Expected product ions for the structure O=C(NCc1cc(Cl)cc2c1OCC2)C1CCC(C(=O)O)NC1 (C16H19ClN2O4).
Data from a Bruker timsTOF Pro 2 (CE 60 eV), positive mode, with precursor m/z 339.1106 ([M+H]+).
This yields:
mz:77.0393 int:0.28; mz:82.0661 int:0.10; mz:98.0602 int:0.12; mz:102.0474 int:0.04; mz:103.0546 int:0.61; mz:104.0621 int:0.27; mz:110.0601 int:0.03; mz:128.0708 int:0.03; mz:131.0491 int:0.05; mz:132.0576 int:0.14; mz:139.0315 int:1.00; mz:146.0714 int:0.04; mz:167.0265 int:0.78
CCS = 182.8
